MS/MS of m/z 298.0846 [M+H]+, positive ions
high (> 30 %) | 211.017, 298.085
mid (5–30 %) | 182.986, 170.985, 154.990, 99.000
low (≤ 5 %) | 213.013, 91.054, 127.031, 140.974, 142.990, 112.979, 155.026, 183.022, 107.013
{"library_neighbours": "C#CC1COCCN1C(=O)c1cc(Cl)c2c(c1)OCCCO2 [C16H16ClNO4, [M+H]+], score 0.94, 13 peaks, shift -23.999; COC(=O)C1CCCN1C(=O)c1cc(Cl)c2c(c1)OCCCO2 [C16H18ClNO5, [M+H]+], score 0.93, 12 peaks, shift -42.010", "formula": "C14H16ClNO4", "smiles": "O=C(c1cc(Cl)c2c(c1)OCCCO2)N1CCC1CO", "instrument": "Bruker timsTOF Pro 2", "collision_energy": "stepped 20/40/60 eV", "ccs": "168.6"}
